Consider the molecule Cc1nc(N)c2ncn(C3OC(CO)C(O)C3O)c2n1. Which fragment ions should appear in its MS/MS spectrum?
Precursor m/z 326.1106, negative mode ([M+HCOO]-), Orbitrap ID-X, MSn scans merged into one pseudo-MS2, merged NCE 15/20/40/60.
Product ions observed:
284.0644 7
280.1051 5 C11H14N5O4-
269.0410 8
148.0628 100 C6H6N5-
107.0364 31
106.0411 17
92.0254 6
44.9977 14
